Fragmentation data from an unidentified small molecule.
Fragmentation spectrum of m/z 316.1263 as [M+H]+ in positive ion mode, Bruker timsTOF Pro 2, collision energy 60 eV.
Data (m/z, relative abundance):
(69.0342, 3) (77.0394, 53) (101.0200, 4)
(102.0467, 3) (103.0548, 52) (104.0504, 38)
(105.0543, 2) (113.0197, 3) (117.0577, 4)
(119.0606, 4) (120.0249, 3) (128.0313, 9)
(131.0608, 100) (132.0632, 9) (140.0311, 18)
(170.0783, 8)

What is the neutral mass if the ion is [M+H]+? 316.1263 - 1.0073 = 315.1190 Da.
42 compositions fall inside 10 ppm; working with C17H15F2N3O (+2.2 ppm; RDBE 11).
Consistent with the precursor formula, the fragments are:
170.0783 C9H10F2N+, loss of C8H6N2O
140.0311 C7H4F2N+, loss of C10H12N2O
131.0608 C8H7N2+, loss of C9H9F2NO
128.0313 C6H4F2N+, loss of C11H12N2O
119.0606 C7H7N2+, loss of C10H9F2NO
Bond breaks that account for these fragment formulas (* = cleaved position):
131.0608 *Cn1ncc2ccccc21
128.0313 *Nc1ccc(F)cc1F
119.0606 *n1ncc2ccccc21
Compound: CC(Cn1ncc2ccccc21)C(=O)Nc1ccc(F)cc1F; Formula: C17H15F2N3O
